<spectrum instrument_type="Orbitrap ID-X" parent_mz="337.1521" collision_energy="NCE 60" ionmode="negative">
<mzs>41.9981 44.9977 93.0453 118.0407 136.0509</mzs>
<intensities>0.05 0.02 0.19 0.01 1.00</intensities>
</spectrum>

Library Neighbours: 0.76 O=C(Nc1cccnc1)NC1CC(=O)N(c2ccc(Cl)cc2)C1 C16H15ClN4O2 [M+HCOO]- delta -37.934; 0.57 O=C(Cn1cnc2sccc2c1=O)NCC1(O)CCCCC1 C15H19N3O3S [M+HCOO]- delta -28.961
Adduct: [M+HCOO]-
Candidate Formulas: C14H20N4O3 (+1.2 ppm), C14H28O2S2 (+2.8 ppm), C9H21ClN8O (+4.1 ppm), C8H21N8O2P (+4.8 ppm); 7 CHNOPSFCl formulas within 5 ppm
Formula: C14H20N4O3
Fragments: 93.0453 C5H5N2-; 41.9981 CNO-
Groups: amide; urea; pyridine
Smiles: CC1(C)CC(NC(=O)Nc2ccc(C(N)=O)nc2)CCO1
Name: 5-{[(2,2-dimethyloxan-4-yl)carbamoyl]amino}pyridine-2-carboxamide
